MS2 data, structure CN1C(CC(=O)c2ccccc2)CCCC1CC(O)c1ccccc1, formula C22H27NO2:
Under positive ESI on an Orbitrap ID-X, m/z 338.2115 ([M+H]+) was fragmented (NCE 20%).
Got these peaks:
> 30 %	216.1385; 218.1540; 338.2112
5–30 %	96.0807; 98.0964; 200.1435; 320.2009
